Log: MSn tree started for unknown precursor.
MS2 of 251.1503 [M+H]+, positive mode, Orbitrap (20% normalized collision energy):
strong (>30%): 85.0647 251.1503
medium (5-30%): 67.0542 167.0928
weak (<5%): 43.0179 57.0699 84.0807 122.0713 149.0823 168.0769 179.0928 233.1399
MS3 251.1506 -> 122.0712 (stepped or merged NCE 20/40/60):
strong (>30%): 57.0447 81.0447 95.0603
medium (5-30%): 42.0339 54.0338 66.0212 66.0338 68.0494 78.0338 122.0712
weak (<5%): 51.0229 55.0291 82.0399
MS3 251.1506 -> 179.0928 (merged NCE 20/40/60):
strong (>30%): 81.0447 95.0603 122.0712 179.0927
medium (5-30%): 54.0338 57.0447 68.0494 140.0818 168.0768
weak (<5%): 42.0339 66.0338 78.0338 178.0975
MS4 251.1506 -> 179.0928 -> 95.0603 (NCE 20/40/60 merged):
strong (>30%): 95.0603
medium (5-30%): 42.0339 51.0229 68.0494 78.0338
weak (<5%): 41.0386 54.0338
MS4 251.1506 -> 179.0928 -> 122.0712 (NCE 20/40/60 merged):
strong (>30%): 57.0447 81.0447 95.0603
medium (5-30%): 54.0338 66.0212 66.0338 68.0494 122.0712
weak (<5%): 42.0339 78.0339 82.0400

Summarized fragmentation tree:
C12H19N4O2+ -(C6H11NO2)-> C6H8N3+
C12H19N4O2+ -(C4H8O)-> C8H11N4O+ -(C3H4N2O)-> C5H7N2+
C12H19N4O2+ -(C4H8O)-> C8H11N4O+ -(C2H3NO)-> C6H8N3+
Formula: C12H18N4O2
Smiles: C1CCOC1CNC(=O)c1cc(C)nc(NC)n1
